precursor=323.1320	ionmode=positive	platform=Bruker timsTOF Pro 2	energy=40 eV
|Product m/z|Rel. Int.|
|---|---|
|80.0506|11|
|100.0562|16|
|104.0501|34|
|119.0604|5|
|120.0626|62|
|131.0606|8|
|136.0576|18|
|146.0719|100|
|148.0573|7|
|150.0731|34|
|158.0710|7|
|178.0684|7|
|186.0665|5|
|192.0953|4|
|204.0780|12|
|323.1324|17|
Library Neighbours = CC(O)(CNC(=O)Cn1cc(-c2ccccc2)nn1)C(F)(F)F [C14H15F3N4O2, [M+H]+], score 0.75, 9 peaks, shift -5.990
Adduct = [M+H]+
Neutral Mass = 322.1241
Candidate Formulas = C10H19F5N4S (-1.0 ppm), C15H16F2N4O2 (+1.8 ppm), C10H17ClF2N8 (+4.5 ppm); 50 CHNOPSFCl formulas within 10 ppm
Formula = C15H16F2N4O2
Precursor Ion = C15H17F2N4O2+
Groups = amide; alcohol; benzene ring; pyrrolidine
Smiles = c1ccccc1-c1ncn(CC(=O)N2CC(F)(F)CC2CO)n1
